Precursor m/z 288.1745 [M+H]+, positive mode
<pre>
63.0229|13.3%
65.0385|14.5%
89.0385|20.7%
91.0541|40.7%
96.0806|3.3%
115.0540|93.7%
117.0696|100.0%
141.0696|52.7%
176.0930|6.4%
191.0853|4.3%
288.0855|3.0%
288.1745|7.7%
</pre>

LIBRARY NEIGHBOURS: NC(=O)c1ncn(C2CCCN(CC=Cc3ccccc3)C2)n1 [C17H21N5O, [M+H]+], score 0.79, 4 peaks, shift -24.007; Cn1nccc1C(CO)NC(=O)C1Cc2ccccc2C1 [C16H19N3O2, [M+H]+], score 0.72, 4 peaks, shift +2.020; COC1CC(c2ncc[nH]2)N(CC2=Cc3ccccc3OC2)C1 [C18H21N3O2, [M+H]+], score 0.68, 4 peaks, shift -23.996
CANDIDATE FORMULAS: C13H22F5N (-0.1 ppm), C21H21N (-0.6 ppm), C11H19F2N7 (+0.8 ppm); 6 CHNOPSFCl formulas within 5 ppm
FORMULA: C21H21N
CLASS: Benzenoids > Naphthalenes
SMILES: CN(CC=Cc1ccccc1)Cc1cccc2ccccc12
NAME: Naftifine
INSTRUMENT: Orbitrap ID-X, MSn scans merged into one pseudo-MS2
COLLISION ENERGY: NCE 20/30/40/45/60 merged
